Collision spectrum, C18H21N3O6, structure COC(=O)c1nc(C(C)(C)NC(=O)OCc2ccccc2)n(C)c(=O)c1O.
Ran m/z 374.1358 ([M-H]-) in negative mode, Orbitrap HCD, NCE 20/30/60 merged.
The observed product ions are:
- dominant: 180.053; 223.072 [C10H11N2O4-]
- intermediate: 41.998 [CNO-]; 208.048 [C9H8N2O4-]
- minor: 99.008; 107.061; 183.041 [C7H7N2O4-]; 374.138
